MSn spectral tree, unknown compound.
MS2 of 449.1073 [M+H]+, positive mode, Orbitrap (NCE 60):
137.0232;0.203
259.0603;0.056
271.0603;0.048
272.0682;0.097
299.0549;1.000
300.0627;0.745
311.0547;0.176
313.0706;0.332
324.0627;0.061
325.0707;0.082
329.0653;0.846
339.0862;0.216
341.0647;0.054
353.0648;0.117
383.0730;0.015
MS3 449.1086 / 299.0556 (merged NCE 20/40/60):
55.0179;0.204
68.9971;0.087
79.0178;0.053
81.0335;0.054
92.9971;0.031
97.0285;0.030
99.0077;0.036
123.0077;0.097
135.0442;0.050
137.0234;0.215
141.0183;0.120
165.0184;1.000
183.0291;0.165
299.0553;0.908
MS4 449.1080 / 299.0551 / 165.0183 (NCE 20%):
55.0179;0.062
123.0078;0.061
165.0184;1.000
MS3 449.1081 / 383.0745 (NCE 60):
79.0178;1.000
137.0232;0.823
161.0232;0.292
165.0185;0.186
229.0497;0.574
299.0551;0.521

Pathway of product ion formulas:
C21H21O11+, minus C5H10O5 gives C16H11O6+
C21H21O11+, minus CH6O3 gives C20H15O8+
Q: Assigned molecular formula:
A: C21H20O11
Q: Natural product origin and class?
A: Shikimates and Phenylpropanoids > Flavonoids > Flavones
Q: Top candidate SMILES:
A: O=c1cc(-c2ccc(O)c(O)c2)oc2c(C3OC(CO)C(O)C(O)C3O)c(O)cc(O)c12
Q: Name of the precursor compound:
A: Orientin
